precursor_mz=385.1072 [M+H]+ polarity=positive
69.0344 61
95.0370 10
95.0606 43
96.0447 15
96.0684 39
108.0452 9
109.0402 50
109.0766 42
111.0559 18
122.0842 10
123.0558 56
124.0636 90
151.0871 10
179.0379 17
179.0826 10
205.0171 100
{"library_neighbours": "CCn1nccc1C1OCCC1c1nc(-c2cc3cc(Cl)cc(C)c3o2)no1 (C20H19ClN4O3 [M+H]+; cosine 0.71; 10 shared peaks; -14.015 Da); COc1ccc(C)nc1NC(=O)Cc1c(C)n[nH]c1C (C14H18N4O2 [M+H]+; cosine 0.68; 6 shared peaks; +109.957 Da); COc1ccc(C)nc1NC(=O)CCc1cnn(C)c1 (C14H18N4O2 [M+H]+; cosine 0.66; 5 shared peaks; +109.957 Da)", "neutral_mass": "384.0989", "candidate_formulas": "C19H17ClN4O3 (+2.6 ppm), C25H17FOS (+3.9 ppm), C17H21FN2O3S2 (+5.6 ppm), C16H27Cl2O4P (-6.5 ppm), C21H20O5S (-8.4 ppm); 173 CHNOPSFCl formulas within 10 ppm", "formula": "C19H17ClN4O3", "smiles": "Cc1cc(Cl)cc2cc(-c3noc(C4CCOC4c4ccnn4C)n3)oc12", "instrument": "Bruker timsTOF Pro 2", "collision_energy": "40 eV", "ccs": "199.3"}
